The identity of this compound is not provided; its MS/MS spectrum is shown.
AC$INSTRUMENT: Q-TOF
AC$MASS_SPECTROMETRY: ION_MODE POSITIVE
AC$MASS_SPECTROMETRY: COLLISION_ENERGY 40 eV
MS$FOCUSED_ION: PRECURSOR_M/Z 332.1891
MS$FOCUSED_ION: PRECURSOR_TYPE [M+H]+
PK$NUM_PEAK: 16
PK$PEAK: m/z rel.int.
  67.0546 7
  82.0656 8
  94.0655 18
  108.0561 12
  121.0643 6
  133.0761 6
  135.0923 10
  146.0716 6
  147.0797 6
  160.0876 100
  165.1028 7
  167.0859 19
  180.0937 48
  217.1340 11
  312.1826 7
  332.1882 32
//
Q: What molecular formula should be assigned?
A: C17H22FN5O
Q: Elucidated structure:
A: CN(CC1CC(F)CN1c1ccncn1)C(=O)C1(C#N)CCCC1
Q: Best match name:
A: 1-cyano-N-{[(2S,4S)-4-fluoro-1-(pyrimidin-4-yl)pyrrolidin-2-yl]methyl}-N-methylcyclopentane-1-carboxamide
